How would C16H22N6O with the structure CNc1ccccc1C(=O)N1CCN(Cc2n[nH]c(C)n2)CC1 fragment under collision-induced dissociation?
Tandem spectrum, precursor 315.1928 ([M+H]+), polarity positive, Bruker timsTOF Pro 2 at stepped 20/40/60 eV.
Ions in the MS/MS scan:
134.061 100
315.193 22
182.140 19
116.050 18
106.065 17
91.054 13
77.038 12
79.054 8
